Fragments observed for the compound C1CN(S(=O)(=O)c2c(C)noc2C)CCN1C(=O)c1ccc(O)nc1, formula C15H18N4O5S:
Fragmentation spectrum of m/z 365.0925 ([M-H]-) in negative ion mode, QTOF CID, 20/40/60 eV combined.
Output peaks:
strong (>30%): 206.0940 365.0937
medium (5-30%): 163.0514 177.0669 204.0782 244.0772
weak (<5%): 93.0225 94.0307 96.0459 108.0459 121.0170 149.0368
Ion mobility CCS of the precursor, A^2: 189.1
